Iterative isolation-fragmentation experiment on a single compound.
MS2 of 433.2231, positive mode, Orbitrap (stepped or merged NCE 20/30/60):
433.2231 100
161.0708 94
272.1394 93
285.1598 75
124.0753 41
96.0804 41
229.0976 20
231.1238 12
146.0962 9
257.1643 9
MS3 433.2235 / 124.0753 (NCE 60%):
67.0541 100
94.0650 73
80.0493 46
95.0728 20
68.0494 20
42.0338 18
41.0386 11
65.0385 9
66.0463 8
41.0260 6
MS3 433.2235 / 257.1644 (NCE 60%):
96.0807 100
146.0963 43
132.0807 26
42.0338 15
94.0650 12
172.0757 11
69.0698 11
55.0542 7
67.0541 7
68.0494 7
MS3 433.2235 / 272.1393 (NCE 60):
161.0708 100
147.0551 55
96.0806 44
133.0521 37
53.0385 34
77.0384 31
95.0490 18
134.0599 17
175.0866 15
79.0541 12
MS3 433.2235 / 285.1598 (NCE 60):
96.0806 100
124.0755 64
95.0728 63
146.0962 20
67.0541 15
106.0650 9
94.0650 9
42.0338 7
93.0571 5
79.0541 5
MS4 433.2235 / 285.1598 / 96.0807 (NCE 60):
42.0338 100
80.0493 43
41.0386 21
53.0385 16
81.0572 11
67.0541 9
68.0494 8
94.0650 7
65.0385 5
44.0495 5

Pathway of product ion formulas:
C25H29N4O3+, minus C18H19N3O2 gives C7H10NO+
C25H29N4O3+, minus C9H8N2O2 gives C16H21N2O+
C25H29N4O3+, minus C10H11NO gives C15H18N3O2+
Ionization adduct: [M+H]+
What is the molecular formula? C25H28N4O3
Q: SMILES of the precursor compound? COc1ccc(-c2noc(C3CCN(CC(=O)Nc4ccc5c(c4)CCC5)CC3)n2)cc1
